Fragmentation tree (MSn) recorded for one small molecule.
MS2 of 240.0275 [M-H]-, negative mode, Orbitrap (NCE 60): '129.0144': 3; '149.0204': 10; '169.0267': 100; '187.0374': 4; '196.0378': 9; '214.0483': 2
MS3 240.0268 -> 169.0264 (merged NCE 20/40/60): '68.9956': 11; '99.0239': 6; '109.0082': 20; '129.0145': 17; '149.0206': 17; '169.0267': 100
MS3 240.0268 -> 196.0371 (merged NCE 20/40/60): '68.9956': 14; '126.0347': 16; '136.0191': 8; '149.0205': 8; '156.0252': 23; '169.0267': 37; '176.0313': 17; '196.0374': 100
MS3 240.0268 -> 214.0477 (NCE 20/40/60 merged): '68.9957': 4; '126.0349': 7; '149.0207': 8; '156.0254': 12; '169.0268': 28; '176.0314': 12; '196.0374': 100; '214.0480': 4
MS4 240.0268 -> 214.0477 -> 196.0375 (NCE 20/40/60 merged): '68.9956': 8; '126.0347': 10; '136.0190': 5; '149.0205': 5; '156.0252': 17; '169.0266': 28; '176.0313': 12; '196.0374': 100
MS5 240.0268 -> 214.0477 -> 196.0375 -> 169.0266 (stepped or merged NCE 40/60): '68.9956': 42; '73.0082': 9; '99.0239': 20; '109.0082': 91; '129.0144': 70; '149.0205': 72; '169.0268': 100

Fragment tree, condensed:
C11H5F3NO2- -(CO2)-> C10H5F3N-
1. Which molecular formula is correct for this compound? C11H6F3NO2
2. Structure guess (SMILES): O=C(O)c1cncc2c(C(F)(F)F)cccc12
